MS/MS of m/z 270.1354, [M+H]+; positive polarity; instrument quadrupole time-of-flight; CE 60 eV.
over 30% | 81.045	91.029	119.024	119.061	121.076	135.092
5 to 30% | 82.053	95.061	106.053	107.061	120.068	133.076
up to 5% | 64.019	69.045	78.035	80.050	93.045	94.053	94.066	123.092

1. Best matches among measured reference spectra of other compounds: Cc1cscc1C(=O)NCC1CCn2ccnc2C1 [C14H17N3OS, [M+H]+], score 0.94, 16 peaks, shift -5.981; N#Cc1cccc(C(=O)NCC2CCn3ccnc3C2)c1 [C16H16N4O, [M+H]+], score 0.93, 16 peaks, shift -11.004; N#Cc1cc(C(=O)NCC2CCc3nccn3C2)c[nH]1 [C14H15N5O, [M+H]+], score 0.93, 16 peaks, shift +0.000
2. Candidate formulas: C14H15N5O (+1.7 ppm), C13H19NO5 (+6.7 ppm), C9H21FN3O3P (-8.7 ppm), C8H20ClN5O3 (+9.9 ppm); 16 CHNOPSFCl formulas within 10 ppm
3. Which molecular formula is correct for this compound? C14H15N5O
4. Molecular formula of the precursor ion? C14H16N5O+
5. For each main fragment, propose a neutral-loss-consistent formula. 135.092 C8H11N2+; 121.076 C7H9N2+; 120.068 C7H8N2+; 119.061 C7H7N2+; 119.024 C6H3N2O+; 107.061 C6H7N2+; 91.029 C5H3N2+; 81.045 C4H5N2+
6. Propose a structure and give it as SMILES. c1cnc2n1CCC(CNC(=O)c1c[nH]c(C#N)c1)C2
